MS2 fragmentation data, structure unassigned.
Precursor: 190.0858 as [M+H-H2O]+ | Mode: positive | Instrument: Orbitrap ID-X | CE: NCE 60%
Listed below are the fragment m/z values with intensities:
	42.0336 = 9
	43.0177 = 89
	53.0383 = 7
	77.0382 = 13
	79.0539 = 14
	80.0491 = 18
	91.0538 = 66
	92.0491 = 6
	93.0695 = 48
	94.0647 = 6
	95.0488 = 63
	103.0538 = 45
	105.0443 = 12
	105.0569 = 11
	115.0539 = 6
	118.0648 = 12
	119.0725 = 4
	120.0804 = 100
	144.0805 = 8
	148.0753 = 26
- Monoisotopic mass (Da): 207.0895
- Best-matching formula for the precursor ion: C11H12NO2+
- Which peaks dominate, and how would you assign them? 148.0753 C9H10NO+, 120.0804 C8H10N+, 118.0648 C8H8N+, 103.0538 C8H7+, 93.0695 C7H9+, 91.0538 C7H7+, 77.0382 C6H5+, 43.0177 C2H3O+
- Peak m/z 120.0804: C8H10N+
- Which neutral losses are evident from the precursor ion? C2H2O (ketene) to 148.0753
- Which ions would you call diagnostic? 77.0382 = phenyl
- Best-fit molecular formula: C11H13NO3
- What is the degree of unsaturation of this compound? 6
- Functional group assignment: carboxylic acid; amide; benzene ring
- In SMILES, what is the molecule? CC(=O)Nc1c(C)cc(C)cc1C(=O)O
